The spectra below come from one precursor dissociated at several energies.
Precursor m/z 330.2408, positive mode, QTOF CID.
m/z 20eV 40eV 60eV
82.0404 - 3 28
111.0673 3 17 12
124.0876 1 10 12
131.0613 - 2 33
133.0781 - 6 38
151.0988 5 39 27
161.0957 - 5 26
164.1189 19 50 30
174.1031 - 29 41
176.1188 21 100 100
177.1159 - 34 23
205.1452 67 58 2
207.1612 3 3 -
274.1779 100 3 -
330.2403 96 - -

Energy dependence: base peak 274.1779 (C13H20N7+) at low CE -> 176.1188 (C10H14N3+) at high CE.
ADDUCT: [M+H]+
FRAGMENTS: 274.1779 C13H20N7+; 205.1452 C11H17N4+; 177.1159 C9H13N4+; 176.1188 C10H14N3+; 174.1031 C10H12N3+; 164.1189 C9H14N3+; 161.0957 C9H11N3+; 151.0988 C7H11N4+
FORMULA: C17H27N7
SMILES: CN(C)c1ccc(C2CCCN2Cc2ncnn2C(C)(C)C)nn1
